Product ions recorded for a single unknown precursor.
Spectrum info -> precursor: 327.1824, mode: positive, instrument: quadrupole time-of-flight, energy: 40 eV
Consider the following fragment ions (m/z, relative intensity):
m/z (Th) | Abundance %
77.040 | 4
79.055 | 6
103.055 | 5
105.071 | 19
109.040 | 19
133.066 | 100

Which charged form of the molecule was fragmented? [M+NH4]+
Which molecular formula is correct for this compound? C18H19N3O2
Enter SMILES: Cc1ccn(C)c1C(=O)N1CCOC(c2cccc(C#N)c2)C1
